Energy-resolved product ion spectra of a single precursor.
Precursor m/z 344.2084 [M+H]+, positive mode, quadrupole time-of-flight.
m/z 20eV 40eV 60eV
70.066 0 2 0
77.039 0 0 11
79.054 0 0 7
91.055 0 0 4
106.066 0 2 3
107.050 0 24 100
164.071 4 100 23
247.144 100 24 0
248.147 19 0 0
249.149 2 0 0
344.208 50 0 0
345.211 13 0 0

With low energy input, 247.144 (C14H19N2O2+) is the prominent product ion; with high energy input, 107.050 (C7H7O+) is.
Fragments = 247.144 C14H19N2O2+; 164.071 C9H10NO2+; 107.050 C7H7O+; 77.039 C6H5+
Formula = C18H25N5O2
Smiles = Cc1nc(C)n(CC2CCCN2Cc2cccc(OCC(N)=O)c2)n1
